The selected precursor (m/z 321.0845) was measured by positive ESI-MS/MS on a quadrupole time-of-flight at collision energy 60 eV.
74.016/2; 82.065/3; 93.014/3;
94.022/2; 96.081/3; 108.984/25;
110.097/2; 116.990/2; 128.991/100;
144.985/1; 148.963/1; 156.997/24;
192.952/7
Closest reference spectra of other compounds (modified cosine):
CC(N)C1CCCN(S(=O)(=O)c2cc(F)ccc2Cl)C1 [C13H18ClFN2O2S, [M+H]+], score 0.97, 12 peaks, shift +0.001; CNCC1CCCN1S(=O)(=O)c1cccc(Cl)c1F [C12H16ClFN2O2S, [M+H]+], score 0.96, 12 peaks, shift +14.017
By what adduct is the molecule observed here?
[M+H]+
Which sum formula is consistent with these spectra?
C13H18ClFN2O2S
What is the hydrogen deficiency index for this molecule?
5
Predicted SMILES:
CC(N)C1CCCN(S(=O)(=O)c2cccc(Cl)c2F)C1
